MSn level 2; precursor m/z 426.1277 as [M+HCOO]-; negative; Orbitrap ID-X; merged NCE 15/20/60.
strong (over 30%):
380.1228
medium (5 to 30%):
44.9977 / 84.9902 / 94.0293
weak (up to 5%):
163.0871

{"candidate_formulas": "C18H18F3N3O3 (-1.4 ppm), C14H24ClN3O7 (-2.0 ppm), C20H22ClF2NO2 (-3.2 ppm), C21H20FN3OS (-4.2 ppm), C12H23ClF3N3O5 (+4.4 ppm); 62 CHNOPSFCl formulas within 5 ppm", "formula": "C18H18F3N3O3", "neutral_losses": "CH2O2 (formic acid from the adduct) to 380.1228", "smiles": "O=C(NCc1ccc(OC(F)(F)F)cc1)c1cncc(N2CCOCC2)c1"}
